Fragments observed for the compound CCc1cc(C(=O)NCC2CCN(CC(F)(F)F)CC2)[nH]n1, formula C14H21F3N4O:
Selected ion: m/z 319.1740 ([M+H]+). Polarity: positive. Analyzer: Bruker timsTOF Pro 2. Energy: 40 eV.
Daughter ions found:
strong (>30%): 123.056 [C6H7N2O+] 180.100 [C8H13F3N+]
medium (5-30%): 112.037 [C3H5F3N+] 126.053 [C4H7F3N+]
weak (<5%): 138.053 [C5H7F3N+] 152.069 [C6H9F3N+] 178.085 [C8H11F3N+]
